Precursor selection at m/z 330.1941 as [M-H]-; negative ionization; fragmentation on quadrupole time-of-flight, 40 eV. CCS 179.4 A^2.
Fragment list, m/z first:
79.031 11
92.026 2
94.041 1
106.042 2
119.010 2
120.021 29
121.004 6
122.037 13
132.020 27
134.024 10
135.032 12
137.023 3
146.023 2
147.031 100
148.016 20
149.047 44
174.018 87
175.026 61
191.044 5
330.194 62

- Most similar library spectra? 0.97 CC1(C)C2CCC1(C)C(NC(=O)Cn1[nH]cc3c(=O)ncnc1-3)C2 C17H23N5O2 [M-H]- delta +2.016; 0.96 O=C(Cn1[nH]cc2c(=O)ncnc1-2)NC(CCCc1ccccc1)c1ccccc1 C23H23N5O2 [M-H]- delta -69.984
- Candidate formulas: C17H25N5O2 (+1.7 ppm), C15H30N3O3P (-3.3 ppm), C11H27F2N5O4 (-5.2 ppm), C17H30FNO2S (+9.8 ppm); 16 CHNOPSFCl formulas within 10 ppm
- What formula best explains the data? C17H25N5O2
- Precursor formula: C17H24N5O2-
- Formula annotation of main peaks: 175.026 C7H3N4O2-, 174.018 C7H2N4O2-, 147.031 C6H3N4O-
- Proper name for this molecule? N-{[1-(2-methylpropyl)cyclopentyl]methyl}-2-{4-oxo-1H,2H,4H-pyrazolo[3,4-d]pyrimidin-1-yl}acetamide
- Structure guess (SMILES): CC(C)CC1(CNC(=O)Cn2[nH]cc3c(=O)ncnc2-3)CCCC1
